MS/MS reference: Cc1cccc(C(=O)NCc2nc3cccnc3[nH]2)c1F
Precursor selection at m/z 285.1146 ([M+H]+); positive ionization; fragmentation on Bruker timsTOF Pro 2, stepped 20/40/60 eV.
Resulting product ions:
78.035 / 3
83.030 / 8
103.029 / 6 "C6H3N2+"
105.045 / 9
109.046 / 26 "C7H6F+"
132.056 / 65
137.040 / 54 "C8H6FO+"
267.105 / 7 "C15H12FN4+"
285.116 / 100 "C15H14FN4O+"
